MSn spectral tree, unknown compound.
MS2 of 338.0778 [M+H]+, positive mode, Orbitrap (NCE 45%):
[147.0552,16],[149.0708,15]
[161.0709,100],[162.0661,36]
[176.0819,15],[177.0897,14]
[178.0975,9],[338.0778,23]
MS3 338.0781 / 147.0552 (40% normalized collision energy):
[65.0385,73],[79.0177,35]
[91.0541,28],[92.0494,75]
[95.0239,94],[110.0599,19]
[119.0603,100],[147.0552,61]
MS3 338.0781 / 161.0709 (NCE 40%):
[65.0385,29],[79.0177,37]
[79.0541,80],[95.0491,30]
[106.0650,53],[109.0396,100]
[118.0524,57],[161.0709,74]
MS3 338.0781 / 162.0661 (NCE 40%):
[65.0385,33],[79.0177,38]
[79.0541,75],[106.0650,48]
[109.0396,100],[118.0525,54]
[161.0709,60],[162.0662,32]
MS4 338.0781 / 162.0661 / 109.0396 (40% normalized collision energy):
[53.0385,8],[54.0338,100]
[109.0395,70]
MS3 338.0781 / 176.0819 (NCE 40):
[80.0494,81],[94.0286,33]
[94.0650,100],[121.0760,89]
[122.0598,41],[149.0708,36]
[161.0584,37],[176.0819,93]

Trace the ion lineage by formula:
C12H15F3N3O3S+, minus C4H8F3NO2S gives C8H7N2O+
C12H15F3N3O3S+, minus C3H6F3NO2S gives C9H9N2O+
C12H15F3N3O3S+, minus C4H7F3O2S gives C8H8N3O+, minus C3H3N gives C5H5N2O+
C12H15F3N3O3S+, minus C3H5F3O2S gives C9H10N3O+
Q: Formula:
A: C12H14F3N3O3S
Q: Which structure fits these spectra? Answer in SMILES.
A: Cn1nccc1-c1ccc(CNS(=O)(=O)CCC(F)(F)F)o1
